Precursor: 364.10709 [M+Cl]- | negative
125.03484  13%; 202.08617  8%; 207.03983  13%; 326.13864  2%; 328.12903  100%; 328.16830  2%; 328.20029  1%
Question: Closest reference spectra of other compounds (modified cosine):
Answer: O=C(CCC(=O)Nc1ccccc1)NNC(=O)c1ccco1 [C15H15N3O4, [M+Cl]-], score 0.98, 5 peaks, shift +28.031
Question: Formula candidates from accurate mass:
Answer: C17H19N3O4 (+0.4 ppm), C14H23ClF3NO2 (+2.3 ppm), C20H18F3N (-4.4 ppm), C12H28ClN3OS2 (+4.4 ppm), C18H20FN3S (+4.5 ppm); 24 CHNOPSFCl formulas within 5 ppm
Question: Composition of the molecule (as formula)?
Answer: C17H19N3O4
Question: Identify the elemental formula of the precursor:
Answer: C17H19ClN3O4-
Question: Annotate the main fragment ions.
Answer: 328.12903 C17H18N3O4-
Question: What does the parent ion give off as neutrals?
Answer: ClH (hydrogen chloride) to 328.12903
Question: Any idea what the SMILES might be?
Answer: Cc1ccc(NC(=O)CCC(=O)NNC(=O)c2ccco2)c(C)c1
Question: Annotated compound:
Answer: N-(2,4-dimethylphenyl)-4-[2-(2-furoyl)hydrazino]-4-oxobutanamide
Question: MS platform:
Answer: Orbitrap ID-X
Question: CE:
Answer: NCE 20%
